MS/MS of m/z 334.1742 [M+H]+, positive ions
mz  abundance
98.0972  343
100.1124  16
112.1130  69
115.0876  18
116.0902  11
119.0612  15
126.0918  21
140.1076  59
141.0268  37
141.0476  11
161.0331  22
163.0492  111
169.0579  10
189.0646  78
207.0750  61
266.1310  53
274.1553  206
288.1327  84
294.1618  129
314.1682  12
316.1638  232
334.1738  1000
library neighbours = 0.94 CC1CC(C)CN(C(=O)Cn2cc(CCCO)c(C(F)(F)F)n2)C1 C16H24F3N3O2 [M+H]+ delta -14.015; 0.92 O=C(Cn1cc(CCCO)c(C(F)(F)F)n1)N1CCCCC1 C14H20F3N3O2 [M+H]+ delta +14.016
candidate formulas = C17H26ClF2NO (-0.5 ppm), C10H20FN9O3 (-1.2 ppm), C15H22F3N3O2 (+1.5 ppm), C13H27F3NO3P (-3.4 ppm), C12H26F3N3O2S (-8.6 ppm); 34 CHNOPSFCl formulas within 10 ppm
formula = C15H22F3N3O2
precursor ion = C15H23F3N3O2+
fragments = 316.1638 C15H21F3N3O+, 274.1553 C15H20N3O2+, 98.0972 C6H12N+
smiles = O=C(Cn1cc(CCCO)c(C(F)(F)F)n1)N1CCCCCC1
instrument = Bruker timsTOF Pro 2
collision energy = 20/40/60 eV combined
ccs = 177.4
